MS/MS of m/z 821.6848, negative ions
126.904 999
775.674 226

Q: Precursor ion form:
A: [M+HCOO]-
Q: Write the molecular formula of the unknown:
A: C15H11I4NO4
Q: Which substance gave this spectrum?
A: L-thyroxine
Q: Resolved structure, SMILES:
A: NC(Cc1cc(I)c(Oc2cc(I)c(O)c(I)c2)c(I)c1)C(=O)O
Q: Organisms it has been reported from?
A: Homo sapiens
Q: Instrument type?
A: Orbitrap ID-X
Q: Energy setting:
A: 15% (normalized)
